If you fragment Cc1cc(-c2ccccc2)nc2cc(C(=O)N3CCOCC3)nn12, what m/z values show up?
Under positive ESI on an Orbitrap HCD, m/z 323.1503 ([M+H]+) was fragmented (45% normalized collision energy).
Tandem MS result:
mz,intensity,formula
70.029,17,C3H4NO+
114.055,10,C5H8NO2+
142.065,2,
181.076,2,
208.087,5,C13H10N3+
236.082,4,C14H10N3O+
254.092,100,
